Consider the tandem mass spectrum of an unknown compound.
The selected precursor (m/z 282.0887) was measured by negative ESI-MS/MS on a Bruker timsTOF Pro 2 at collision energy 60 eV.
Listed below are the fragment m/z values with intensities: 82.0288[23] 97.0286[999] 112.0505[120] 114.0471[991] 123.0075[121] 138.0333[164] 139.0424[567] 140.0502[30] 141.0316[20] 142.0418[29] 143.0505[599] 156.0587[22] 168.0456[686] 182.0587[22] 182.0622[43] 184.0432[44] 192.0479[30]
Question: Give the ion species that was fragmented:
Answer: [M-H]-
Question: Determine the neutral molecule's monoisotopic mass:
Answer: 283.0957
Question: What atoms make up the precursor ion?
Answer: C15H12N3O3-
Question: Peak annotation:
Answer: 143.0505 C10H7O-, 114.0471 C9H6-, 112.0505 C4H6N3O-
Question: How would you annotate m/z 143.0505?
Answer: C10H7O-
Question: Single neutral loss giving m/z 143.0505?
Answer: C5H5N3O2
Question: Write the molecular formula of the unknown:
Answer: C15H13N3O3
Question: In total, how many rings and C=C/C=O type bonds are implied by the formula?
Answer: 11
Question: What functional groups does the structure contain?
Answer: amide; phenol; benzene ring
Question: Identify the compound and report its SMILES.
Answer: CNC(=O)Cc1noc(-c2cc3ccccc3cc2O)n1
